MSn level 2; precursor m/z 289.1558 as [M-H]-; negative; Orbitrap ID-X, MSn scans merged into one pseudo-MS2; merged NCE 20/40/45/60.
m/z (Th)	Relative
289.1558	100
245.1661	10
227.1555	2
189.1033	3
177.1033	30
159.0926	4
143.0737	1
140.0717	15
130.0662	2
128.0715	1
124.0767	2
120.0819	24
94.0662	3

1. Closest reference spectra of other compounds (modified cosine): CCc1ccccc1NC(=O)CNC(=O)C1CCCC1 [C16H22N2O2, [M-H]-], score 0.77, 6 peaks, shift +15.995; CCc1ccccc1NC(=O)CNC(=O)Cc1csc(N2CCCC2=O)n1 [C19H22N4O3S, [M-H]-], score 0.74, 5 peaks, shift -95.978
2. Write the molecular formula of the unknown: C16H22N2O3
3. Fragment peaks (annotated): 177.1033 C10H13N2O-, 140.0717 C7H10NO2-, 120.0819 C8H10N-
4. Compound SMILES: c1cc(C)cc(C)c1NC(=O)CN1CCC(C(=O)O)CC1
